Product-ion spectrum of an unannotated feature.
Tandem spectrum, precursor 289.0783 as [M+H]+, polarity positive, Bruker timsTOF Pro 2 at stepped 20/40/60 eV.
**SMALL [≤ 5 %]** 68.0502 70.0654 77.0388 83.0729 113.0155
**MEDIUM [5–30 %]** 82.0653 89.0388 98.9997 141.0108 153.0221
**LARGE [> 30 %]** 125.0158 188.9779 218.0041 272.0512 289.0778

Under [M+H]+, neutral M equals 289.0783 - 1.0073 = 288.0710 Da.
Mass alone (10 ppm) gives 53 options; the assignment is C12H17ClN2O2S, error +3.8 ppm, RDBE 5.
Identify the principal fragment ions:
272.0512 C12H15ClNO2S+, loss of ammonia (H3N)
218.0041 C8H9ClNO2S+, loss of C4H9N
188.9779 C7H6ClO2S+, loss of C5H12N2
125.0158 C7H6Cl+, loss of C5H12N2O2S; chlorobenzyl
89.0388 C7H5+, loss of C5H13ClN2O2S
83.0729 C5H9N+, loss of C7H9ClNO2S
82.0653 C5H8N+, loss of C7H10ClNO2S
Putative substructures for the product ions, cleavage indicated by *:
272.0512 *CC1CCN(S(=O)(=O)c2ccc(C)cc2Cl)C1
188.9779 *S(=O)(=O)c1ccc(C)cc1Cl
125.0158 *c1ccc(C)cc1Cl
89.0388 *c1ccc(C)cc1*
What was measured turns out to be Cc1ccc(S(=O)(=O)N2CCC(CN)C2)c(Cl)c1, i.e. C12H17ClN2O2S.
